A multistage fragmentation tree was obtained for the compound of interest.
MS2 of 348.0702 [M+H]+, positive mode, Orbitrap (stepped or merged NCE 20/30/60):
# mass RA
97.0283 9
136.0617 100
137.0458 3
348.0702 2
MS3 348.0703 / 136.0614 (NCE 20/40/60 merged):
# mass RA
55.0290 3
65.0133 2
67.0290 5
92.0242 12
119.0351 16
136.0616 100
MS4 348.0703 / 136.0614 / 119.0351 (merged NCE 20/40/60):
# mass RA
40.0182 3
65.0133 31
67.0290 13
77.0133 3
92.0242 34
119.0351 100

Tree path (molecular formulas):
C10H15N5O7P+, minus C5H9O7P gives C5H6N5+, minus H3N gives C5H3N4+
1. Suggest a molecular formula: C10H14N5O7P
2. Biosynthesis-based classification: Carbohydrates; Nucleosides; Purine nucleos(t)ides
3. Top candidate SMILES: Nc1ncnc2c1ncn2C1OC(COP(=O)(O)O)C(O)C1O
4. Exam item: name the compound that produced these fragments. 5'-adenylic acid
